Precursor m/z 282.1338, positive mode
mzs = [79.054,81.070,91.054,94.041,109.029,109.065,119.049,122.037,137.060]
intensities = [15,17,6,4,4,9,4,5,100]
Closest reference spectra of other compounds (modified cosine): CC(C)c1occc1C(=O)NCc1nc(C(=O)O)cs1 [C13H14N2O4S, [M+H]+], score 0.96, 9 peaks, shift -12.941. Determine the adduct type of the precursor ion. [M+H]+. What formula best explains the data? C14H19NO5. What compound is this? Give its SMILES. N1(C(=O)c2ccoc2C(C)C)CCOC(CC(=O)O)C1. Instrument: Bruker timsTOF Pro 2. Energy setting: 40 eV. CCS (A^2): 161.4.
